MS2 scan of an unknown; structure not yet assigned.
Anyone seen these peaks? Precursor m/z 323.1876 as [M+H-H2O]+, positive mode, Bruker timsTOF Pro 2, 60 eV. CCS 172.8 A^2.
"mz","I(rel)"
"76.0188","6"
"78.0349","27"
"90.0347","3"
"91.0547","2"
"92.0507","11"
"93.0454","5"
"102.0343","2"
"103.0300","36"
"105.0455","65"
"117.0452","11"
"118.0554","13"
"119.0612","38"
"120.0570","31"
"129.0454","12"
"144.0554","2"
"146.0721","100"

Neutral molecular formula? C19H24N4O2. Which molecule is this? 3-(2-methoxyphenyl)-1-[4-(2-methylpyrimidin-4-yl)piperazin-1-yl]propan-1-one. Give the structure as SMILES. C(=O)(CCc1ccccc1OC)N1CCN(c2ccnc(C)n2)CC1.
